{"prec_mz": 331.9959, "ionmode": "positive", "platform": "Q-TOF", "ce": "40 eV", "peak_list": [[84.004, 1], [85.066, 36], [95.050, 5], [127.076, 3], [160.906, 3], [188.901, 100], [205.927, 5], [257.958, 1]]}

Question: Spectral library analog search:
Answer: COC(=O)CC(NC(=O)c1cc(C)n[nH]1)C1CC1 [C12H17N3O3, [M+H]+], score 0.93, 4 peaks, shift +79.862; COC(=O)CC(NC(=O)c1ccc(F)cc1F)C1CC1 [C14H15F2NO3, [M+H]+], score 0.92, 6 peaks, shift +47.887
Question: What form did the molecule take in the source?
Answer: [M+H]+
Question: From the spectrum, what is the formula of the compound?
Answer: C12H14BrNO3S
Question: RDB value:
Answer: 6
Question: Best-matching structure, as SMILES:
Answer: COC(=O)CC(NC(=O)c1ccc(Br)s1)C1CC1
